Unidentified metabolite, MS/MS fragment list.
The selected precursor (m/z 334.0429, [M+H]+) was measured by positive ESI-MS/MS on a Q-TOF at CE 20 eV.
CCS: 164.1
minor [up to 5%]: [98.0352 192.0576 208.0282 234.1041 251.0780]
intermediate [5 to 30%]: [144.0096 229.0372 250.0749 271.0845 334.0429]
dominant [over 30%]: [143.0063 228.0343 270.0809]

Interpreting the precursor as [M+H]+ gives M = 334.0429 - 1.0073, i.e. 333.0356 Da.
Of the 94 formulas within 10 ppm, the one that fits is C12H13ClFN3O3S (+1.8 ppm, RDBE 7).
Peak-by-peak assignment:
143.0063 C7H5ClF+, loss of C5H9N3O3S
98.0352 C3H4N3O+, loss of C9H10ClFO2S
Assign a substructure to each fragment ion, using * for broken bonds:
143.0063 *Cc1ccc(F)cc1Cl
98.0352 *Cn1c(*)nnc1O
What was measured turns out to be CCCn1c(O)nnc1S(=O)(=O)Cc1ccc(F)cc1Cl, i.e. C12H13ClFN3O3S.
